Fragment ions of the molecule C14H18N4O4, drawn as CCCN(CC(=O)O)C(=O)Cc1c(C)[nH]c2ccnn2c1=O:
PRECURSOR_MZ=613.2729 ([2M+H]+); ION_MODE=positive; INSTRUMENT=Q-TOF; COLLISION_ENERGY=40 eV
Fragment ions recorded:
m/z height
118.087 458
162.067 525
190.062 1000
289.129 69
307.140 254
CCS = 219.9
